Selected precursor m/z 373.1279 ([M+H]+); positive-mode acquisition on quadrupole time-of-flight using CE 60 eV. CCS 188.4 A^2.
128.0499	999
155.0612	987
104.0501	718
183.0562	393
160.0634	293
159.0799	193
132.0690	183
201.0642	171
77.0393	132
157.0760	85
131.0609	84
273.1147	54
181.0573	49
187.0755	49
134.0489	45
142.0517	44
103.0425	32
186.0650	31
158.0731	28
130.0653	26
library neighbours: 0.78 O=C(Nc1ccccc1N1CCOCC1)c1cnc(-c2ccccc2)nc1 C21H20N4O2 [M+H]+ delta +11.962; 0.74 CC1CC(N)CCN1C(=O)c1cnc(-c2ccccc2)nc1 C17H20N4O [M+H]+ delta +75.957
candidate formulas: C14H13FN10O2 (-0.2 ppm), C19H15F3N4O (+2.2 ppm), C13H20N6O5S (-2.6 ppm), C21H24O2S2 (-3.1 ppm), C15H22FN4O2PS (+5.7 ppm); 119 CHNOPSFCl formulas within 10 ppm
formula: C19H15F3N4O
fragments: 201.0642 C9H8F3N2+; 183.0562 C11H7N2O+; 181.0573 C9H7F2N2+; 157.0760 C10H9N2+; 131.0609 C8H7N2+
smiles: O=C(Nc1ccccc1NCC(F)(F)F)c1cnc(-c2ccccc2)nc1
name: 2-phenyl-N-{2-[(2,2,2-trifluoroethyl)amino]phenyl}pyrimidine-5-carboxamide
